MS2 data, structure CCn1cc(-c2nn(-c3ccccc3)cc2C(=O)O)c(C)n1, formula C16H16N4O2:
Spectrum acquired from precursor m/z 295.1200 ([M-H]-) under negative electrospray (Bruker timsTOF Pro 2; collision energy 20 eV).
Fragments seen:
210.1036 172
223.0988 999 C13H11N4-
251.1303 133 C15H15N4-
295.1207 26 C16H15N4O2-
Ion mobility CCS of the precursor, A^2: 179.1
